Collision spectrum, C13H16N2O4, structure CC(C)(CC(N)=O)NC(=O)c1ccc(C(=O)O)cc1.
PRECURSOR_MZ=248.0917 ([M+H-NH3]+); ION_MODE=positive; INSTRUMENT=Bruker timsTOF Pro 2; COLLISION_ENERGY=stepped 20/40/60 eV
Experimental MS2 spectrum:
peak 206.082 I=0.12 = C11H12NO3+
peak 166.050 I=0.09 = C8H8NO3+
peak 149.024 I=0.80 = C8H5O3+
peak 121.029 I=0.18 = C7H5O2+
peak 93.034 I=0.04 = C6H5O+
peak 83.050 I=1.00 = C5H7O+
peak 65.039 I=0.05 = C5H5+
